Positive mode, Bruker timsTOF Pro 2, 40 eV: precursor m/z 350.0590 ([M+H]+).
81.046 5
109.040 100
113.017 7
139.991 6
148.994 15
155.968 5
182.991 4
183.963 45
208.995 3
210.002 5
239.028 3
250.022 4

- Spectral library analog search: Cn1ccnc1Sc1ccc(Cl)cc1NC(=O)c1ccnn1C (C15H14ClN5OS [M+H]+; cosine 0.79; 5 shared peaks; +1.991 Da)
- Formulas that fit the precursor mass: C13H12ClN7OS (+1.3 ppm), C11H16N3O6PS (+5.7 ppm), C10H15F3NO7P (-6.0 ppm), C14H11N3O8 (-8.3 ppm), C13H17ClFN3OS2 (+9.1 ppm); 110 CHNOPSFCl formulas within 10 ppm
- What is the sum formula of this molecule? C13H12ClN7OS
- The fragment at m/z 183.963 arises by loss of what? C6H10N6
- Suggested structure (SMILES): c1(NC(=O)c2ccnn2C)cc(Cl)ccc1Sc1nnnn1C
